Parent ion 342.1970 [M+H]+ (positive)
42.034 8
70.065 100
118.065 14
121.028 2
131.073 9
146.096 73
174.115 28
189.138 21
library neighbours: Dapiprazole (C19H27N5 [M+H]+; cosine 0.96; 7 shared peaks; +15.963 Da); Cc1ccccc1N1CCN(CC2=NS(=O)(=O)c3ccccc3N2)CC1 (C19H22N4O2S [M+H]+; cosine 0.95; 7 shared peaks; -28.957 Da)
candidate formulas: C20H24FN3O (-1.8 ppm), C15H24F5N3 (+2.0 ppm), C15H33ClNO3P (+3.1 ppm), C15H27N5O2S (+3.5 ppm), C22H28ClN (-3.8 ppm); 15 CHNOPSFCl formulas within 5 ppm
formula: C20H24FN3O
precursor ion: C20H25FN3O+
smiles: Cc1ccccc1N1CCN(CCC(=O)Nc2ccc(F)cc2)CC1
name: N-(4-fluorophenyl)-3-[4-(2-methylphenyl)piperazin-1-yl]propanamide
instrument: Orbitrap ID-X
collision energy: 60% (normalized)
